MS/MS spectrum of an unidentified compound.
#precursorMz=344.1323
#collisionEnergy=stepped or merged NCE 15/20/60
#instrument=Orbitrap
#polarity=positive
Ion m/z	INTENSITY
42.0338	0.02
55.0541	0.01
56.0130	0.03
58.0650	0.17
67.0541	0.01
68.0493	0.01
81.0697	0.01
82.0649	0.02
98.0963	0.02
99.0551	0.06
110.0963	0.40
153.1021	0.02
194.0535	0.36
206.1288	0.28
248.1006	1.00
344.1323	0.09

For [M+H]+ the neutral molecule weighs 344.1323 - 1.0073 = 343.1250.
Elemental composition C14H16F3N5O2 (-1.7 ppm, RDBE 8), picked from 31 formulas within 5 ppm.
Formulas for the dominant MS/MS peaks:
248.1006 C10H13F3N3O+, loss of C4H4N2O
206.1288 C11H16N3O+, loss of C3HF3N2O
194.0535 C6H7F3N3O+, loss of C8H10N2O
110.0963 C7H12N+, loss of C7H5F3N4O2
58.0650 C3H8N+, loss of C11H9F3N4O2
Proposed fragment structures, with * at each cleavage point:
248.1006 *CC1CCCN(Cc2nnc(C(F)(F)F)o2)C1
206.1288 *CN1CCCC(COc2ncccn2)C1
110.0963 *CC1CCCN(C*)C1
Identified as FC(F)(F)c1nnc(CN2CCCC(COc3ncccn3)C2)o1 (molecular formula C14H16F3N5O2).
